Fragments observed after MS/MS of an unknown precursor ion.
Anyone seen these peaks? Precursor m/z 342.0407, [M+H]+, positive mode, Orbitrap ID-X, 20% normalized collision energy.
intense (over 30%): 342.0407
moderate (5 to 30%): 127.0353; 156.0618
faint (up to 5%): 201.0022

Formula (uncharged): C14H14BrF2N3. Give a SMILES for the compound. Fc1ccc(CN2CC(Cn3cc(Br)cn3)C2)cc1F.
